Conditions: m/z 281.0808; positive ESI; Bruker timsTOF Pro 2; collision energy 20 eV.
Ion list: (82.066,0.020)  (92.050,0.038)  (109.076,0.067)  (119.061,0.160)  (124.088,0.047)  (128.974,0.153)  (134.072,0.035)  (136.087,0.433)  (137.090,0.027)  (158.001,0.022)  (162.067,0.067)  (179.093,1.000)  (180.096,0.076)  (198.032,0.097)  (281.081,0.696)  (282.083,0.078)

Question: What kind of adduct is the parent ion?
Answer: [M+H]+
Question: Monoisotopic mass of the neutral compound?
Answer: 280.0727
Question: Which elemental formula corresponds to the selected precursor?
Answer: C12H14ClN4O2+
Question: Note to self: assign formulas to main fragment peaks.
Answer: 198.032 C9H9ClNO2+; 179.093 C8H11N4O+; 136.087 C7H10N3+; 128.974 C5H2ClO2+; 119.061 C7H7N2+
Question: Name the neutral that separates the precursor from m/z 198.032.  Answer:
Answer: C3H5N3
Question: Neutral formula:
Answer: C12H13ClN4O2
Question: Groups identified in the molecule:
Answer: amide, aniline nitrogen, pyrrolidine, furan, pyrazole, aryl chloride
Question: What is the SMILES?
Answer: Nc1cn[nH]c1C1CCN(C(=O)c2ccc(Cl)o2)C1
